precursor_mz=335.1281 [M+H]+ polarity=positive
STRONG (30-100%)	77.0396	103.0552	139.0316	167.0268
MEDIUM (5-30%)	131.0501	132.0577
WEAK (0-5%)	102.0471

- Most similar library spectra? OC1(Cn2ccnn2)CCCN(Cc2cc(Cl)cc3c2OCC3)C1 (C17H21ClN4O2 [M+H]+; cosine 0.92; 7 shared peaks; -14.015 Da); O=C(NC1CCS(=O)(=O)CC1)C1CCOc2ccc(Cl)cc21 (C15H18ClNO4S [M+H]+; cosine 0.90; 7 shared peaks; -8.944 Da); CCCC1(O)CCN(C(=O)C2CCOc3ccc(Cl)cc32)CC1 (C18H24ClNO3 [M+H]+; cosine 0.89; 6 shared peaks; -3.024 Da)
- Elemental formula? C16H19ClN4O2
- Give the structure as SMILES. OC1(Cn2ccnn2)CCN(Cc2cc(Cl)cc3c2OCC3)C1
- MS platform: Bruker timsTOF Pro 2
- Energy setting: 60 eV
- CCS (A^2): 176.0
